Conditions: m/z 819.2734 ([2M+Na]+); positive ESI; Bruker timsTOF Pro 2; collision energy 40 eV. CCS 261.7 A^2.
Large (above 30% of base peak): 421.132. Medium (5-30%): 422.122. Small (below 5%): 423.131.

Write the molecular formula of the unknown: C20H22N4O3S. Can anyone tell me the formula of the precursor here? C40H44N8NaO6S2+.
